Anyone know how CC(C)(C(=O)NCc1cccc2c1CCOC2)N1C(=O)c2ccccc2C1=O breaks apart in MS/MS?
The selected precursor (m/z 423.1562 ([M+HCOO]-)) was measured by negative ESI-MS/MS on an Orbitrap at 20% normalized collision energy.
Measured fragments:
**abundant (> 30 %)** 377.1503 146.0242 44.9977
